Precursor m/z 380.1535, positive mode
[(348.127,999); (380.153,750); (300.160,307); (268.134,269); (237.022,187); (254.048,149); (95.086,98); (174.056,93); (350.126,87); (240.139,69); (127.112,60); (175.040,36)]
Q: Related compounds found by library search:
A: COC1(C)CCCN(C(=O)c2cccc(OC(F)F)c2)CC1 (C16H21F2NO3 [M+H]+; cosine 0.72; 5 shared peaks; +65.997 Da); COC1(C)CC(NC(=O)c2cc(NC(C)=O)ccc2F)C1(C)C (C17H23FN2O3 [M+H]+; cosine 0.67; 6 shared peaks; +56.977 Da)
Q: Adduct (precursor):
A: [M+H]+
Q: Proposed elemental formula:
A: C19H25NO5S
Q: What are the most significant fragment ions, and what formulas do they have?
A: 348.127 C18H22NO4S+; 300.160 C18H22NO3+; 268.134 C17H18NO2+; 254.048 C11H12NO4S+; 237.022 C11H9O4S+
Q: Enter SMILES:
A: C1CCCC(OC)C(NC(=O)c2oc3ccccc3c2CS(C)(=O)=O)C1
Q: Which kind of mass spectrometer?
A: Bruker timsTOF Pro 2
Q: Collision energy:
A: 20 eV
Q: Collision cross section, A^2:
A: 188.8
